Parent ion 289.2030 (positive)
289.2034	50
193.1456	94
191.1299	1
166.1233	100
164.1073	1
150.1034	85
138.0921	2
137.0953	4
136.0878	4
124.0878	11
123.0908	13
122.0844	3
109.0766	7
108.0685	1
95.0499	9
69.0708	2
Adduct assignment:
[M+H]+
Formulas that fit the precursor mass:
C13H25FN4O2 (-1.5 ppm), C16H24N4O (+2.5 ppm), C14H29N2O2P (-3.3 ppm), C15H29ClN2O (-3.9 ppm), C11H24F4N4 (+7.0 ppm); 9 CHNOPSFCl formulas within 10 ppm
Neutral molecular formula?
C16H24N4O
Fragment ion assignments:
193.1456 C10H17N4+; 166.1233 C10H16NO+; 150.1034 C8H12N3+; 124.0878 C6H10N3+; 123.0908 C7H11N2+
Sum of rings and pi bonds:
7
Moieties:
amide, piperazine, pyrimidine
What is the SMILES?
Cc1cc(N2CCN(C(=O)C3CCCC3)CC2)nc(C)n1
Instrument:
Bruker timsTOF Pro 2
Energy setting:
40 eV
CCS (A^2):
176.2
